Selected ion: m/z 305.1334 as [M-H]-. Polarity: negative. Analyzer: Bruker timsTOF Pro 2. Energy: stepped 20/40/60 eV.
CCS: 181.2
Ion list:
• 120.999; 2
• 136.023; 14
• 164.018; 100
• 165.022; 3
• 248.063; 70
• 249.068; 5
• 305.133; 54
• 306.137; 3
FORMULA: C16H22N2O2S
GROUPS: amide; lactam; thioether; benzene ring
SMILES: C1(=O)CCC(C(=O)Nc2ccc(SC(C)(C)C)cc2C)N1
NAME: N-[4-(tert-butylsulfanyl)-2-methylphenyl]-5-oxopyrrolidine-2-carboxamide
